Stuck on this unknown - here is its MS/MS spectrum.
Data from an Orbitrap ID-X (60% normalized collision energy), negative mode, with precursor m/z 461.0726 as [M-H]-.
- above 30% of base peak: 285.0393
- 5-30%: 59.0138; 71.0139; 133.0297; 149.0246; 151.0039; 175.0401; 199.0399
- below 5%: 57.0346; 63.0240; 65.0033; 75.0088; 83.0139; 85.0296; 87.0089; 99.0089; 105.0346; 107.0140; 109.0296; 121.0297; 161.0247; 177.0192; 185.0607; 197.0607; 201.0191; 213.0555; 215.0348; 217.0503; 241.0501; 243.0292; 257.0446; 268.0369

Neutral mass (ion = [M-H]-): 461.0726 + 1.0073 = 462.0799 Da.
5 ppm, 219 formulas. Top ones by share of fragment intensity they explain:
C21H18O12 +0.1 ppm, 100%
C15H11FN10O7 +0.6 ppm, 100%
C19H20F2O9S +0.6 ppm, 100%
Rather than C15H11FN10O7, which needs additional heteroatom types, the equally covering C21H18O12 is selected (+0.1 ppm, RDBE 13).
MS2 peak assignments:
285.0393 C15H9O6-, loss of an anhydro-hexuronic acid (C6H8O6)
175.0401 C10H7O3-, loss of C11H10O9
151.0039 C7H3O4-, loss of C14H14O8; flavonoid A-ring RDA ion (1,3A-)
149.0246 C8H5O3-, loss of C13H12O9
133.0297 C8H5O2-, loss of C13H12O10
107.0140 C6H3O2-, loss of C15H14O10
85.0296 C4H5O2-, loss of C17H12O10
71.0139 C3H3O2-, loss of C18H14O10
59.0138 C2H3O2-, loss of C19H14O10; acetate or sugar cross-ring ion
Structure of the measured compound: Luteolin-7-glucuronide, C21H18O12, O=C(O)C1OC(Oc2cc(O)c3c(=O)cc(-c4ccc(O)c(O)c4)oc3c2)C(O)C(O)C1O.
From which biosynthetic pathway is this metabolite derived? Shikimates and Phenylpropanoids / Flavonoids / Flavones
Reported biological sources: Cynara cardunculus, Sonchus arvensis and others
